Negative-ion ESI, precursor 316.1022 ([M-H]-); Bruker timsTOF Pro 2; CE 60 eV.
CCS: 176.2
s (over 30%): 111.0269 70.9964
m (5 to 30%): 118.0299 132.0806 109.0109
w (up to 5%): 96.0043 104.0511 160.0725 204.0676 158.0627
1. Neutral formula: C17H19NO3S
2. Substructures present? carboxylic acid; amide; benzene ring; thiophene
3. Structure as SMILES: C(c1ccc(NC(=O)c2sc(C)cc2C)cc1)C(C)C(=O)O
